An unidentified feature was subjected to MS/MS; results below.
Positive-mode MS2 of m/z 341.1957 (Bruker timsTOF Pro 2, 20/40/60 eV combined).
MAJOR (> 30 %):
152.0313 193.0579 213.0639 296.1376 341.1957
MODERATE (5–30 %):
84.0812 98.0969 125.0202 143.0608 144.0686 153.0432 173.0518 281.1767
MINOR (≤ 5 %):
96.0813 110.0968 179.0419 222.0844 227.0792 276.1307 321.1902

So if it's [M+H]+, the molecule itself is 341.1957 - 1.0073 = 340.1884 Da.
Considering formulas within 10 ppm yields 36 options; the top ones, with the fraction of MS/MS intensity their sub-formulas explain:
C12H29FN6S2 +1.5 ppm, 85%
C12H29N4O5P +2.5 ppm, 80%
C17H23F3N4 +2.8 ppm, 89%
C11H25FN6O5 +4.0 ppm, 77%
C17H23F3N4 is favoured by the fragmentation data (+2.8 ppm; RDBE 7).
Peak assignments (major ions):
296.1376 C15H17F3N3+, loss of dimethylamine or ethylamine (C2H7N)
281.1767 C17H21N4+, loss of F3H3
213.0639 C10H8F3N2+, loss of C7H16N2
193.0579 C10H7F2N2+, loss of C7H17FN2
173.0518 C10H6FN2+, loss of C7H18F2N2
153.0432 C10H5N2+, loss of C7H19F3N2
152.0313 C8H4F2N+, loss of C9H20FN3
98.0969 C6H12N+, loss of C11H12F3N3
84.0812 C5H10N+, loss of C12H14F3N3; tetrahydropyridinium (piperidine type)
Observed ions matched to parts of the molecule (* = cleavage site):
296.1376 *C1CCN(CCNc2ccc(C(F)(F)F)c(C#N)c2)CC1
213.0639 *CCNc1ccc(C(F)(F)F)c(C#N)c1
Output: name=5-({2-[4-(dimethylamino)piperidin-1-yl]ethyl}amino)-2-(trifluoromethyl)benzonitrile; formula=C17H23F3N4; smiles=CN(C)C1CCN(CCNc2ccc(C(F)(F)F)c(C#N)c2)CC1
